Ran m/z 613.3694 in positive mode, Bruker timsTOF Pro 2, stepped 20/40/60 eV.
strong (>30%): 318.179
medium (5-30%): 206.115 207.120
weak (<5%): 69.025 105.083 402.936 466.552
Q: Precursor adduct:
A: [2M+Na]+
Q: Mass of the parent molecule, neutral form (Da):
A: 295.1896
Q: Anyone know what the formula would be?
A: C15H25N3O3
Q: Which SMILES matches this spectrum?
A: Cc1noc(C)c1NC(=O)NC(C)(CO)C1CCCCC1
